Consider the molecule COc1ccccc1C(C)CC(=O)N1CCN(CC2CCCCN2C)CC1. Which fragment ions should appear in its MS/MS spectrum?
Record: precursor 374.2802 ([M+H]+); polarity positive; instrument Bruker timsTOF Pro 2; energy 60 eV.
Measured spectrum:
INTENSE (30-100%):
112.113 [C7H14N+]
MODERATE (5-30%):
84.081 [C5H10N+] / 135.081 [C9H11O+]
FAINT (0-5%):
70.065 [C4H8N+] / 79.055 [C6H7+] / 81.070 [C6H9+] / 105.071 [C8H9+]
Ion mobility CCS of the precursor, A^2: 186.4
